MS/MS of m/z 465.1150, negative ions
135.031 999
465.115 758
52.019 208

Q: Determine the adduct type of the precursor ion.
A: [M+Cl]-
Q: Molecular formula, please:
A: C24H19FN4O3
Q: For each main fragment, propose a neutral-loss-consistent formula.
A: 52.019 C3H2N-
Q: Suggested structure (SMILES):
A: NC(=O)Nc1ccc(CNC(=O)c2ccccc2-c2ncc(-c3ccc(F)cc3)o2)cc1
Q: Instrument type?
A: Orbitrap ID-X, MSn scans merged into one pseudo-MS2
Q: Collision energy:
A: merged NCE 15/20/40/60
